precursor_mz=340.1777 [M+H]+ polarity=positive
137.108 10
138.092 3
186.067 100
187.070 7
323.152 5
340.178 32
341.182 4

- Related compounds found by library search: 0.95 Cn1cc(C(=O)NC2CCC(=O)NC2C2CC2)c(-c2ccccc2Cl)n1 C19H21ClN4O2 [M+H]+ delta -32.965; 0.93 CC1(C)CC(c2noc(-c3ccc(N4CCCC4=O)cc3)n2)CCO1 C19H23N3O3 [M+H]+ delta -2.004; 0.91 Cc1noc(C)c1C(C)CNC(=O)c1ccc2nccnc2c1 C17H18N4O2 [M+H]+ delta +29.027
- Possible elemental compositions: C16H26N3O3P (-2.2 ppm), C9H23FN9O2P (+2.3 ppm), C18H21N5O2 (+2.6 ppm), C15H31ClNO3P (-7.6 ppm), C16H31Cl2NO2 (-8.1 ppm); 33 CHNOPSFCl formulas within 10 ppm
- Candidate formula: C18H21N5O2
- MS2 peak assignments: 323.152 C18H19N4O2+, 186.067 C10H8N3O+, 138.092 C8H12NO+, 137.108 C8H13N2+
- Precursor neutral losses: H3N (ammonia) to 323.152
- Annotation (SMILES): Cc1cc(-n2cncn2)ccc1C(=O)NC1CCC(=O)NC1C1CC1
- Instrument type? Bruker timsTOF Pro 2
- CE: 20 eV
- Collision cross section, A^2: 213.9
